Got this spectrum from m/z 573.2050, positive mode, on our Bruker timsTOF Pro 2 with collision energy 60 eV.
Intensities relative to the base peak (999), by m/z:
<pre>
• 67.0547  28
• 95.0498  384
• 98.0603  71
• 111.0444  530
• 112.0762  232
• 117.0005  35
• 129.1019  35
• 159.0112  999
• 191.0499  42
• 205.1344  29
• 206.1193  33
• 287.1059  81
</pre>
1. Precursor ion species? [2M+H]+
2. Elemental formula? C12H18N2O4S
3. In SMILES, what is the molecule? Cc1cc(S(=O)(=O)NCC2(C)CCC(=O)N2)c(C)o1
